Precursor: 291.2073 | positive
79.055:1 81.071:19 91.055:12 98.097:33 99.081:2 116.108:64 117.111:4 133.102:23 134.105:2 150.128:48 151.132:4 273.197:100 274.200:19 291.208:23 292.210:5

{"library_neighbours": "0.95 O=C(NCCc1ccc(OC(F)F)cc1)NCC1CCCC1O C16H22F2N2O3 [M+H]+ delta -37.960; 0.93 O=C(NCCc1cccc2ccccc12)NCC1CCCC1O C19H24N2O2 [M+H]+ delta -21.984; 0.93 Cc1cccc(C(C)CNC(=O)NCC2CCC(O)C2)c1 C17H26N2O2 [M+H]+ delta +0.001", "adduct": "[M+H]+", "candidate_formulas": "C10H26N8S (-0.3 ppm), C14H27FN2O3 (-1.9 ppm), C17H26N2O2 (+2.1 ppm), C16H31ClO2 (-4.3 ppm), C14H30N2O2S (-9.6 ppm); 8 CHNOPSFCl formulas within 10 ppm", "formula": "C17H26N2O2", "fragments": "273.197 C17H25N2O+, 150.128 C10H16N+, 116.108 C6H14NO+", "neutral_losses": "H2O (water) to 273.197", "diagnostic_ions": "91.055 = benzyl/tropylium", "smiles": "CCC(CNC(=O)NCC1CCC(O)C1)c1ccccc1", "instrument": "Bruker timsTOF Pro 2", "collision_energy": "20 eV", "ccs": "169.4"}
